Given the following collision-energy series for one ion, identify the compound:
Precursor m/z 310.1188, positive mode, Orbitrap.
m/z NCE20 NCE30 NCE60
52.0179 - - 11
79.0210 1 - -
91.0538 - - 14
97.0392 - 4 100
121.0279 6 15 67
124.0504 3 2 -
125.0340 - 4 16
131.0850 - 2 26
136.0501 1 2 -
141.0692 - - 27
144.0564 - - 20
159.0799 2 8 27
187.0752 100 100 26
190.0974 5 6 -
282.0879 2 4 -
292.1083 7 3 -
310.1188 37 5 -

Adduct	[M+H]+
Fragments	187.0752 C12H11O2+; 159.0799 C11H11O+; 141.0692 C11H9+; 131.0850 C10H11+; 121.0279 C7H5O2+; 91.0538 C7H7+; 52.0179 C3H2N+
Formula	C17H15N3O3
Smiles	O=C1CC2(CCN(C(=O)c3cnccn3)C2)Oc2ccccc21
